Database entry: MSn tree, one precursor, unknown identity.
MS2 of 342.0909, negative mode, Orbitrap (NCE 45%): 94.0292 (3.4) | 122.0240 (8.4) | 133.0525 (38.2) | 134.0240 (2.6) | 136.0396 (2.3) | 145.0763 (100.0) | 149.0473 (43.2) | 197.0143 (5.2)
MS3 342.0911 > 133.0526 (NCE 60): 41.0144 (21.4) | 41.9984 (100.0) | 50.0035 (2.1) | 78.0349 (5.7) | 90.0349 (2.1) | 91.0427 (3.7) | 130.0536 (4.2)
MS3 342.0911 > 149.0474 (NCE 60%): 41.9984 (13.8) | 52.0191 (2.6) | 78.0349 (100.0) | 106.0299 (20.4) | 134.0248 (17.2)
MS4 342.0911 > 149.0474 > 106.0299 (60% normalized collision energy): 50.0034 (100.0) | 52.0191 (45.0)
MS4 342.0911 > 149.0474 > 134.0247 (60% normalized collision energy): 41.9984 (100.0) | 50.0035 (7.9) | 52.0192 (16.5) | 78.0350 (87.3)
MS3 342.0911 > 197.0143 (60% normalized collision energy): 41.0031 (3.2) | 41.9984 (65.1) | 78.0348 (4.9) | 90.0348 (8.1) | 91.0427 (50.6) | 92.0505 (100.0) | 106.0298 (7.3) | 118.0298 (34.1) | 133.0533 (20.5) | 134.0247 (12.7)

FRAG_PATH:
C17H16N3O3S- -(C9H9N2O2S)-> C8H7NO-
C17H16N3O3S- -(C9H9N2)-> C8H7NO3S-
Precursor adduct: [M-H]-
Empirical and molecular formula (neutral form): C17H17N3O3S
Write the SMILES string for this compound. n1cn(S(=O)(=O)c2ccc(NC(C)=O)cc2)c2cc(C)c(C)cc12
